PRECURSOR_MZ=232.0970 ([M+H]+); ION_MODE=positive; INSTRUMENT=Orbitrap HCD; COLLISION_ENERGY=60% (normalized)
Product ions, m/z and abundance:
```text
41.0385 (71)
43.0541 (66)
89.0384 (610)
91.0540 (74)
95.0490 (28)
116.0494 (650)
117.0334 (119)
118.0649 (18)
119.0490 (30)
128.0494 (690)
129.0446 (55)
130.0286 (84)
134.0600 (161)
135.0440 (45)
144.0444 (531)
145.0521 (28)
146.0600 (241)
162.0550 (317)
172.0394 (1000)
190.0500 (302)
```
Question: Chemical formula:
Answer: C13H13NO3
Question: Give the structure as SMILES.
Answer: CC(C)n1cc(C(=O)O)c2ccccc2c1=O
